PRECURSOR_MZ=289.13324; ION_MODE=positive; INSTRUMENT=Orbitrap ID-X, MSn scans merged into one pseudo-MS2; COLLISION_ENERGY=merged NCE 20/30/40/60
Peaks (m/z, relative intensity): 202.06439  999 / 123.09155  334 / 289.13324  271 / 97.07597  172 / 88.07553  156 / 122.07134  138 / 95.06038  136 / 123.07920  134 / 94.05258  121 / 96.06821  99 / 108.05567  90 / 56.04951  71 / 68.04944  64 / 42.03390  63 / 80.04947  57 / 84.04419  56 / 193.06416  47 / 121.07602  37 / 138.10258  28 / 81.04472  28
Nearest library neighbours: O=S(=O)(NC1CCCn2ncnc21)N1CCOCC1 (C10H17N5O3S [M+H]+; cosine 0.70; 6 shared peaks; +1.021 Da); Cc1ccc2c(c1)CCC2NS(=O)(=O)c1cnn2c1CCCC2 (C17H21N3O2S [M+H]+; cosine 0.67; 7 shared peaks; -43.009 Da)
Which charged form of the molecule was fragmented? [M+H]+
MolecularFormula: C11H20N4O3S
Assign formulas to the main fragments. 202.06439 C7H12N3O2S+, 123.09155 C7H11N2+, 123.07920 C6H9N3+, 122.07134 C6H8N3+, 97.07597 C5H9N2+, 95.06038 C5H7N2+, 94.05258 C5H6N2+, 88.07553 C4H10NO+
Give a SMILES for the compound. Cc1nn(C)cc1C(C)NS(=O)(=O)N1CCOCC1
